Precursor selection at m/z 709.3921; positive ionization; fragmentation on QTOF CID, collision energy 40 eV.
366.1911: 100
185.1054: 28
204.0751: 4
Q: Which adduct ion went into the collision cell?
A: [2M+Na]+
Q: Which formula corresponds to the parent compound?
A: C18H25N5O2
Q: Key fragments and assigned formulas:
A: 366.1911 C18H25N5NaO2+; 204.0751 C8H11N3NaO2+; 185.1054 C10H14N2Na+
Q: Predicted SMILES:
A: Cc1noc(C(NC(=O)N2CCN(C)c3ccccc3C2)C(C)C)n1
